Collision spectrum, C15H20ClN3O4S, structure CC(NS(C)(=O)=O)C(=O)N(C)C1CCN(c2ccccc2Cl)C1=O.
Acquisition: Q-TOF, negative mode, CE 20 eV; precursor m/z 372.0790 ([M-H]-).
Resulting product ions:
(78.9862,22) CH3O2S-|(120.0121,7) C3H6NO2S-|(179.0495,2) C5H11N2O3S-|(195.0693,7) C10H12ClN2-|(292.0863,11) C14H15ClN3O2-|(294.1026,92) C14H17ClN3O2-|(372.0804,100) C15H19ClN3O4S-
CCS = 185.6
